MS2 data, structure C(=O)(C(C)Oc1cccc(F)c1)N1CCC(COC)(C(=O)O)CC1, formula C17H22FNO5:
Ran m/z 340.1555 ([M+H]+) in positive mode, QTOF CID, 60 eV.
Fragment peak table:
200.1290	98	C10H18NO3+
142.0871	166	C7H12NO2+
140.0718	237
139.0567	256	C8H8FO+
124.1131	160
124.0769	146
122.0610	378
114.0921	178	C6H12NO+
113.0450	101
112.0760	90	C6H10NO+
111.0621	288	C7H8F+
110.0977	108	C7H12N+
109.0458	747	C7H6F+
101.0393	120
96.0817	707	C6H10N+
95.0300	999	C6H4F+
94.0661	641
91.0550	321
77.0394	101
75.0241	132
